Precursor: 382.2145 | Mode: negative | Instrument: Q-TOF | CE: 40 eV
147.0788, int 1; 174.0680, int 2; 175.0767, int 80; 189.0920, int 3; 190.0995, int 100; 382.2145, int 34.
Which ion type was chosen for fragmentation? [M-H]-. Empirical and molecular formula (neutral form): C22H29N3O3. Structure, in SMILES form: C1(c2cc(NC(=O)C3(c4ccc(OC)c(OC)c4)CCCC3)nn2CC)CC1.
